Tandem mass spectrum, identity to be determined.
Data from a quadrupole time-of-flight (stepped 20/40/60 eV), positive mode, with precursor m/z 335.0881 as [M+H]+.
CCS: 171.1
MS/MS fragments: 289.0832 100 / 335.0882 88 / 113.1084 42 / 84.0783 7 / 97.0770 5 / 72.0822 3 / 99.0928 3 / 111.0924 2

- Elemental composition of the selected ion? C13H17F2N2O4S+
- Fragment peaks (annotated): 289.0832 C12H15F2N2O2S+, 113.1084 C6H13N2+, 97.0770 C5H9N2+
- Which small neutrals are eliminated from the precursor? CH2O2 (formic acid (or H2O + CO)) to 289.0832
- Which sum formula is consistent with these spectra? C13H16F2N2O4S
- What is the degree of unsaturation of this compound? 6
- Structural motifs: carboxylic acid; tertiary amine; sulfonamide; benzene ring; piperazine; aryl fluoride
- Can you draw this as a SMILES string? CC(C(=O)O)N1CCN(S(=O)(=O)c2c(F)cccc2F)CC1
- What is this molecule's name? 2-[4-(2,6-difluorobenzenesulfonyl)piperazin-1-yl]propanoic acid
